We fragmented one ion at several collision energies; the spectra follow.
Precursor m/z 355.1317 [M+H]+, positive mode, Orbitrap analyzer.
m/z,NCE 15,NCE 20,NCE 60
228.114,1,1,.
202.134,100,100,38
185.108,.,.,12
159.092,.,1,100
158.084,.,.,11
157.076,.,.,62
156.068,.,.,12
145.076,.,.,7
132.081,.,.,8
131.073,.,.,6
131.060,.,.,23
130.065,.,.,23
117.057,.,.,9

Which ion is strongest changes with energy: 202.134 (C12H16N3+) at the low end, 159.092 (C10H11N2+) at the high end.
Q: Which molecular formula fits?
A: C19H19ClN4O
Q: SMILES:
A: c1cc(N2CCN(C(=O)Nc3ccc(Cl)cc3)CC2)c2cc[nH]c2c1
